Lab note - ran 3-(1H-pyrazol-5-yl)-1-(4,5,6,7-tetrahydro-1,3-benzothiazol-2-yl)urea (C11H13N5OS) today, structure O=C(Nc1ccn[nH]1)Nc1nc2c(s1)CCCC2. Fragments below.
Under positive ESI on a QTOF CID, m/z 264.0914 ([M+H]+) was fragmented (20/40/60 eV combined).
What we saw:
> 30 %: m/z 110.0353 [C4H4N3O+] / 155.0641 [C7H11N2S+]
5–30 %: m/z 82.0406 [C3H4N3+] / 84.0561 [C3H6N3+] / 127.0328 [C5H7N2S+] / 153.0120 [C6H5N2OS+] / 181.0433 [C8H9N2OS+] / 264.0917 [C11H14N5OS+]
Ion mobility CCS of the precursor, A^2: 158.2
